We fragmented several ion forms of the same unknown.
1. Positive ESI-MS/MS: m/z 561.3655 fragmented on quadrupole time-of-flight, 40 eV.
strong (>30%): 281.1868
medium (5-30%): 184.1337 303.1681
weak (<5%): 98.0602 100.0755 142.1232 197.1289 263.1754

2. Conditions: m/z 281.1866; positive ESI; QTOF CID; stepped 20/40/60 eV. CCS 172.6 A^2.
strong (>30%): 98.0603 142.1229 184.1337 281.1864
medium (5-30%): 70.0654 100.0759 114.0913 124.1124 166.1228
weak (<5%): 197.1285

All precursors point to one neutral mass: 280.1791 from 561.3655 as [2M+H]+; 280.1793 from 281.1866 as [M+H]+.
What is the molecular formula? C15H24N2O3. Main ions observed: from the [M+H]+ precursor, 184.1337 C10H18NO2+, 142.1229 C8H16NO+, 124.1124 C8H14N+, 98.0603 C5H8NO+, 70.0654 C4H8N+. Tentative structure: CC1CN(C(=O)CC2CCCC(=O)N2)CC2(CCC2)O1. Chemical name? 6-(2-{6-methyl-5-oxa-8-azaspiro[3.5]nonan-8-yl}-2-oxoethyl)piperidin-2-one.
